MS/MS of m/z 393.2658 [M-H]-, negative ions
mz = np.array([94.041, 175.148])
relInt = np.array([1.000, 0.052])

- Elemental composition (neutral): C24H34N4O
- Which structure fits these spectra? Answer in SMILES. Cc1cc(C(C)(C)C)cc(C)c1CCNC(=O)C1CCN(c2cnccn2)CC1
- Instrument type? Bruker timsTOF Pro 2
- Energy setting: 60 eV
- CCS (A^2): 213.7
